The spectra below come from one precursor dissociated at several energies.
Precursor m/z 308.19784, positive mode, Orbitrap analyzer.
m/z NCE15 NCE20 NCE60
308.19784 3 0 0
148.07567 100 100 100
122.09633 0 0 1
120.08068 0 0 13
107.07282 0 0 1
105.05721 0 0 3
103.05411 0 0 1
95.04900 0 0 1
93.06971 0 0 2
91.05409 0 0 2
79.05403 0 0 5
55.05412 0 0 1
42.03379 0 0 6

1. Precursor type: [M+H]+
2. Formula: C16H25N3O3
3. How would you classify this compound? Benzoic acids and derivatives
4. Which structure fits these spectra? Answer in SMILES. CN(C)c1ccc(C(=O)NCCCCCCC(=O)NO)cc1
